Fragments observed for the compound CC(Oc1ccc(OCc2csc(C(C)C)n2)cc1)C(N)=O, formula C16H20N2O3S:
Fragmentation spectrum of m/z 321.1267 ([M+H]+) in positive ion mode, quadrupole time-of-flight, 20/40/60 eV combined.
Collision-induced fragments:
70.9954[21] 126.0376[2] 140.0533[100] 142.0506[6] 249.0820[8] 276.1053[5] 321.1273[14]
